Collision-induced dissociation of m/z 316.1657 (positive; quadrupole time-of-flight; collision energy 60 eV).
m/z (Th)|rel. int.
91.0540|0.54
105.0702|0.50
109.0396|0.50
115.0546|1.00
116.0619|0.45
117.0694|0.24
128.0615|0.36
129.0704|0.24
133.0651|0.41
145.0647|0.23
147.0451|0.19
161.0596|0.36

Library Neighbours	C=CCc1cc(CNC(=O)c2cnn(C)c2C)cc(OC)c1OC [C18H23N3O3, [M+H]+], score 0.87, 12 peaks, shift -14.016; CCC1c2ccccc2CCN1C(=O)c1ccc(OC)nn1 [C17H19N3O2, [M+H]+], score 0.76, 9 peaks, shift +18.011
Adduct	[M+H]+
Formula	C17H21N3O3
Fragments	115.0546 C9H7+, 109.0396 C5H5N2O+, 91.0540 C7H7+
Diagnostic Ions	91.0540 = benzyl/tropylium
Smiles	C=CCc1cc(CNC(=O)c2cnn(C)c2)cc(OC)c1OC
Name	N-{[3,4-dimethoxy-5-(prop-2-en-1-yl)phenyl]methyl}-1-methyl-1H-pyrazole-4-carboxamide
